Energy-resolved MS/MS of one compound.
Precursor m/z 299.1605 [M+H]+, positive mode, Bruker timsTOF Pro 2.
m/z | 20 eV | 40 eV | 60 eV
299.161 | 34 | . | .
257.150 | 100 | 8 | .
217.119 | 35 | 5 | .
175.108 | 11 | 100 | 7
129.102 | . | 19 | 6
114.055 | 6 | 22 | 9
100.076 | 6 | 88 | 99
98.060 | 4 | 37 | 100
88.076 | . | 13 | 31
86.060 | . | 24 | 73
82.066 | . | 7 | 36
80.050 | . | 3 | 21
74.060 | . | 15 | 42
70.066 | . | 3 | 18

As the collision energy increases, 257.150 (C12H21N2O4+) gives way to 98.060 (C5H8NO+) as the dominant ion.
fragments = 257.150 C12H21N2O4+, 217.119 C9H17N2O4+, 175.108 C7H15N2O3+, 129.102 C6H13N2O+, 114.055 C5H8NO2+, 100.076 C5H10NO+, 98.060 C5H8NO+, 88.076 C4H10NO+
formula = C14H22N2O5
smiles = CC(=O)N(CC(=O)O)CC1CN(C(=O)C2CCC2)CCO1
name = 2-{N-[(4-cyclobutanecarbonylmorpholin-2-yl)methyl]acetamido}acetic acid
